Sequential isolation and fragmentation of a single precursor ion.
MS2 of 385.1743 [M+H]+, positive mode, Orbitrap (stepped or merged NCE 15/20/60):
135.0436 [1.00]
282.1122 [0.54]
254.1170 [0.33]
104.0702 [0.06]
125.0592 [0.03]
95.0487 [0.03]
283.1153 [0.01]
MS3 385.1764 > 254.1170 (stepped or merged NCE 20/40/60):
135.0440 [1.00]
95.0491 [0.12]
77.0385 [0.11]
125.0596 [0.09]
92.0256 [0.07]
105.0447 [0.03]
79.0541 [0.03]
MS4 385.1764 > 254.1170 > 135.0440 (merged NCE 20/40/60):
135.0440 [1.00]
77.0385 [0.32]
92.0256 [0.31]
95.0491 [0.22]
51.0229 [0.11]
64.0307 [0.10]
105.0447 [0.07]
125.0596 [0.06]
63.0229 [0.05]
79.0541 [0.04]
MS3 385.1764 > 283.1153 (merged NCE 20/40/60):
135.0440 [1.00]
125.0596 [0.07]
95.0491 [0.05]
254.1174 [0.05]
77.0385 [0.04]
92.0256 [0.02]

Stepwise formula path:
C21H25N2O5+ -(C5H9NO3)-> C16H16NO2+ -(C8H9N)-> C8H7O2+
- Which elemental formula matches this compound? C21H24N2O5
- Assigned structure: COC(=O)CCNC(=O)C(Cc1ccccc1)NC(=O)c1ccc(OC)cc1
